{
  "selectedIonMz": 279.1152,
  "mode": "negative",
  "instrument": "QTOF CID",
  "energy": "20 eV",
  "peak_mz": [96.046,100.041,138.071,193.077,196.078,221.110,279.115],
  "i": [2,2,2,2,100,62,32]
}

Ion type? [M-H]-. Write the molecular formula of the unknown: C14H17FN2O3. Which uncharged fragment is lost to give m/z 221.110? C2H2O2. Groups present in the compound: amide; lactam; benzene ring; morpholine; aryl fluoride. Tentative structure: Cc1ccc(CNC(=O)CN2CCOCC2=O)cc1F.
